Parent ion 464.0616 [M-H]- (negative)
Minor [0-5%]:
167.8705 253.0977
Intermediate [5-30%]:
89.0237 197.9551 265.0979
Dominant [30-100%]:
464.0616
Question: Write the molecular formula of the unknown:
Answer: C23H20BrN3O3
Question: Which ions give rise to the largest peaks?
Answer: 265.0979 C16H13N2O2-, 253.0977 C15H13N2O2-, 197.9551 C7H5BrNO-
Question: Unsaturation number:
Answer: 15
Question: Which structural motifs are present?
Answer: amide; benzene ring; pyridine; aryl bromide
Question: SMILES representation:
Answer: O=C(NCc1ccc(NC(=O)c2cc3c([nH]c2=O)CCC3)cc1)c1ccc(Br)cc1
Question: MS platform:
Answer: Orbitrap ID-X
Question: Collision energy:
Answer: 20% (normalized)
